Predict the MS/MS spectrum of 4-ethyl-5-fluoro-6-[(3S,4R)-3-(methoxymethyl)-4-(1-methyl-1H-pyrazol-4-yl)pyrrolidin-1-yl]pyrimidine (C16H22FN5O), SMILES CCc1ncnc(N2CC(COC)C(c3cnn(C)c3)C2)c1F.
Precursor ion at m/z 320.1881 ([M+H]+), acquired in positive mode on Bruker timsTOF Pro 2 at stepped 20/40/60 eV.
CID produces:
95.0612	4
112.0435	7	C5H5FN2+
121.0765	6	C7H9N2+
135.0921	3	C8H11N2+
139.0546	11
147.0923	3
154.0781	56	C7H9FN3+
320.1889	100	C16H23FN5O+
Ion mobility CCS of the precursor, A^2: 179.9
